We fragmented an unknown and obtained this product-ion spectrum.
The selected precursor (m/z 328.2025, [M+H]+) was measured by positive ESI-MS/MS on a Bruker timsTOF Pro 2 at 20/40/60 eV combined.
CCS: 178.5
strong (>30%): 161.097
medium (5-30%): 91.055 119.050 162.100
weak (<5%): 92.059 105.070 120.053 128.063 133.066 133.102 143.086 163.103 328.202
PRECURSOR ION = C19H26N3O2+
FRAGMENTS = 161.097 C11H13O+; 143.086 C11H11+; 119.050 C8H7O+; 91.055 C7H7+
FORMULA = C19H25N3O2
RDBE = 9
SMILES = Cn1ccnc1C1OCCC1NCc1ccc2c(c1)CC(C)(C)O2
